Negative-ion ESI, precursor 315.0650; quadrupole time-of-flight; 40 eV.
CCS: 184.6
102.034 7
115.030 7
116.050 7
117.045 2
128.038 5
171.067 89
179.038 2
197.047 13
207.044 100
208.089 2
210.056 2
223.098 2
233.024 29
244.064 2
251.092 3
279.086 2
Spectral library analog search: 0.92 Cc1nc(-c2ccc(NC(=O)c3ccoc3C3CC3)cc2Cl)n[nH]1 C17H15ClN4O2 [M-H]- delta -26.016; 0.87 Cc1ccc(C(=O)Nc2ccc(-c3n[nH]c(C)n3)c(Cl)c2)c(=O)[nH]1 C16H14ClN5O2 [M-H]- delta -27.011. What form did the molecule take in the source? [M-H]-. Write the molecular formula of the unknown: C15H13ClN4O2. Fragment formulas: 233.024 C10H6ClN4O-, 207.044 C9H8ClN4-, 171.067 C9H7N4-. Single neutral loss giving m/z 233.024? C5H6O. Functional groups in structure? amide; benzene ring; furan; aryl chloride. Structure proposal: Cc1nc(-c2ccc(NC(=O)c3ccoc3C)cc2Cl)n[nH]1.
